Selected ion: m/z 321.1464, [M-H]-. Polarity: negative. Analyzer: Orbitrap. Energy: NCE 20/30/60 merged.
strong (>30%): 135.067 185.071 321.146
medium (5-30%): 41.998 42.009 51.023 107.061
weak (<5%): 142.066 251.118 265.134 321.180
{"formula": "C17H18N6O", "fragments": "185.071 C11H9N2O-, 135.067 C6H7N4-, 41.998 CNO-", "smiles": "Cc1ccnc2ccc(C(=O)NC3(c4nn[nH]n4)CCCC3)cc12"}
